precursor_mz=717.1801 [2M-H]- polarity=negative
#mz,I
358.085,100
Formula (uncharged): C19H18ClNO4
Instrument: Bruker timsTOF Pro 2
Energy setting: 20 eV
CCS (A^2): 259.9
